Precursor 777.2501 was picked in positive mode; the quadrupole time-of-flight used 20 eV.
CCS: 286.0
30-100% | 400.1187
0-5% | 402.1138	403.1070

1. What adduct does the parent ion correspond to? [2M+Na]+
2. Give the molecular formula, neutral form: C19H23NO5S
